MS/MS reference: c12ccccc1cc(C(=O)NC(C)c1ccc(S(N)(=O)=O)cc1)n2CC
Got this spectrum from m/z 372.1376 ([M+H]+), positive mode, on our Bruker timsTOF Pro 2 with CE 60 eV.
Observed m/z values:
data <- data.frame(mz = c(77.039, 79.980, 91.054, 93.070, 103.055, 104.062, 117.058, 118.065, 120.081, 121.065, 130.065, 143.073, 144.081, 146.097, 154.065, 172.077),
  intensity = c(37, 18, 45, 14, 65, 37, 77, 100, 81, 27, 10, 6, 14, 27, 17, 12),
  ion = c("C6H5+", "H2NO2S+", "C7H7+", NA, "C8H7+", "C8H8+", "C8H7N+", "C8H8N+", "C8H10N+", NA, "C9H8N+", "C10H9N+", "C10H10N+", "C10H12N+", "C11H8N+", "C11H10NO+"))
Ion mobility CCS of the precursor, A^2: 194.5
